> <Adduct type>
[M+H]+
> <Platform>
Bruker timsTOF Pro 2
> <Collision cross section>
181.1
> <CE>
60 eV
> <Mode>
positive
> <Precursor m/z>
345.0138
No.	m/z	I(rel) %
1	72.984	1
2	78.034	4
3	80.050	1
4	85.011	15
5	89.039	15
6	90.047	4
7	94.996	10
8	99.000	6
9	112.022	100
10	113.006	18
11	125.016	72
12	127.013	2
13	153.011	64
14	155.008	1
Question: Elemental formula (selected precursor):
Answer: C13H14ClN2O3S2+
Question: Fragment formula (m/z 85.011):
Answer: C4H5S+
Question: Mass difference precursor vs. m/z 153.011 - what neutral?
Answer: C5H8N2O2S2
Question: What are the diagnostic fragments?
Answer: 125.016 = chlorobenzyl
Question: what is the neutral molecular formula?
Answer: C13H13ClN2O3S2
Question: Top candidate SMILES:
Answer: Cc1ccc(C(=O)NCc2ccc(S(N)(=O)=O)s2)c(Cl)c1
